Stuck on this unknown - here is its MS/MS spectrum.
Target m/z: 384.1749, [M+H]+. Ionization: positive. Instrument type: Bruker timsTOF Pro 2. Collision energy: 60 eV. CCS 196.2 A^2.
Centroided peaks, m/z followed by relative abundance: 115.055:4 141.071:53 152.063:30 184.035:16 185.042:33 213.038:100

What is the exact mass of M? 383.1667. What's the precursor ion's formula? C21H26N3O2S+. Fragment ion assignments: 213.038 C13H9OS+; 185.042 C12H9S+; 184.035 C12H8S+. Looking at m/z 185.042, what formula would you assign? C12H9S+. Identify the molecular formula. C21H25N3O2S. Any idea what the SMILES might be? NCCNC(=O)C1CCCN(C(=O)c2cc3c(s2)-c2ccccc2CC3)C1.
